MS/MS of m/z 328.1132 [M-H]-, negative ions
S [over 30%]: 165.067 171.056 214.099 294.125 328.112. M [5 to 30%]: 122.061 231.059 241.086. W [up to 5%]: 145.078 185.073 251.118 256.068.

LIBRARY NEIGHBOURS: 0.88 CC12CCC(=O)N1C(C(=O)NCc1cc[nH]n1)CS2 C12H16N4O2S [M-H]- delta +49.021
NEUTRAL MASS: 329.1198
CANDIDATE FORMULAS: C10H19N9S2 (0.0 ppm), C11H18F3N3O5 (+1.9 ppm), C17H19N3O2S (+2.1 ppm), C15H24NO3PS (-3.0 ppm), C10H19F3N5O2P (-7.2 ppm); 54 CHNOPSFCl formulas within 10 ppm
FORMULA: C17H19N3O2S
FRAGMENTS: 294.125 C17H16N3O2-, 251.118 C16H15N2O-, 241.086 C13H11N3O2-, 231.059 C12H11N2OS-, 214.099 C12H12N3O-, 171.056 C10H7N2O-, 165.067 C8H9N2O2-, 122.061 C7H8NO-
SMILES: CC12CCC(=O)N1C(C(=O)NCc1cc3ccccc3[nH]1)CS2
INSTRUMENT: Bruker timsTOF Pro 2
COLLISION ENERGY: 20 eV
CCS: 184.1
